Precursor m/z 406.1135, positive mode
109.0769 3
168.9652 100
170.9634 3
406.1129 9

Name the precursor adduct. [M+H]+. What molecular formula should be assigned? C19H24BrN3O2. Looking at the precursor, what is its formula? C19H25BrN3O2+. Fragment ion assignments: 168.9652 C7H6Br+; 109.0769 C6H9N2+. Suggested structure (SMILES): CCN(Cc1cccc(Br)c1)C(=O)C1CCOC1c1cnn(C)c1C. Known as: (2S,3S)-N-[(3-bromophenyl)methyl]-2-(1,5-dimethyl-1H-pyrazol-4-yl)-N-ethyloxolane-3-carboxamide. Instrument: Bruker timsTOF Pro 2. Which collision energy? 40 eV. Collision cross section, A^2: 181.1.
